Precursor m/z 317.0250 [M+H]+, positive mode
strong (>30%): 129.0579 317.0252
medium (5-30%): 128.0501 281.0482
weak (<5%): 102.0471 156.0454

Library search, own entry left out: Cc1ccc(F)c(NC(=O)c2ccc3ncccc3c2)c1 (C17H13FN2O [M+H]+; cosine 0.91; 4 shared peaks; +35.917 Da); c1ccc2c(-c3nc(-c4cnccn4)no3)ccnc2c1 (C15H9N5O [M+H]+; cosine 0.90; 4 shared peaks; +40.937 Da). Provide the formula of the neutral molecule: C16H10Cl2N2O. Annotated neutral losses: ClH (hydrogen chloride) to 281.0482. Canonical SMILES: O=C(Nc1cccc(Cl)c1Cl)c1ccc2ncccc2c1. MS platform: Bruker timsTOF Pro 2. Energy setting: 40 eV. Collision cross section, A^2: 176.3.
